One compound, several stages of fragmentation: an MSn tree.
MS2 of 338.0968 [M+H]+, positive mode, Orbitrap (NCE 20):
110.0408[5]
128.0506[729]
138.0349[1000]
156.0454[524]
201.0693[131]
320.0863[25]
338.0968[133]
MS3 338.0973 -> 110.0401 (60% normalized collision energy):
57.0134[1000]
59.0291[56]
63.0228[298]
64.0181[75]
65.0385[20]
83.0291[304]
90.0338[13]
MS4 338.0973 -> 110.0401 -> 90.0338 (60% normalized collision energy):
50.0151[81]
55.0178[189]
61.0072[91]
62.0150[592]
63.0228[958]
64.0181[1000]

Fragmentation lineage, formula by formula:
C15H17FN3O3S+ -(C9H12N2O3S)-> C6H5FN+ -(FH)-> C6H4N+
Formula: C15H16FN3O3S
Smiles: CN(C)S(=O)(=O)c1cccc(NC(=O)Cc2ccc(F)cn2)c1
